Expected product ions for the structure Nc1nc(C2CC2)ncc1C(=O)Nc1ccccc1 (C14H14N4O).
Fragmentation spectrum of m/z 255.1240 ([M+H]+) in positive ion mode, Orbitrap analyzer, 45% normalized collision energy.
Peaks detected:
# ProductMz,relative abundance
95.024,100
170.071,61
162.066,31
68.013,24
68.049,9
237.113,7
134.071,5
128.049,3
255.124,3
143.060,3
107.060,3
171.055,2
94.065,2
144.044,2
